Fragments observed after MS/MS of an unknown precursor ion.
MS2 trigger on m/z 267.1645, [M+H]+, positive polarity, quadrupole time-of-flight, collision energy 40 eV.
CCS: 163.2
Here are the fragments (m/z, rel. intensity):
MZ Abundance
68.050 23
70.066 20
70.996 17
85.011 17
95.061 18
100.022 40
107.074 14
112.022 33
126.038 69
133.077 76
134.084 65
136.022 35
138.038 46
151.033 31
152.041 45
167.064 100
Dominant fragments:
167.064 C8H11N2S+; 152.041 C7H8N2S+; 138.038 C7H8NS+; 136.022 C7H6NS+; 100.022 C4H6NS+
How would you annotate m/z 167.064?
C8H11N2S+
Which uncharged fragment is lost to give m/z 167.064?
C5H12N2
Molecular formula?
C13H22N4S
Substructures:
primary amine, tertiary amine, aniline nitrogen, piperidine, thiazole
Proposed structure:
CN(c1nc(CN2CCC(N)CC2)cs1)C1CC1
Record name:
1-({2-[cyclopropyl(methyl)amino]-1,3-thiazol-4-yl}methyl)piperidin-4-amine
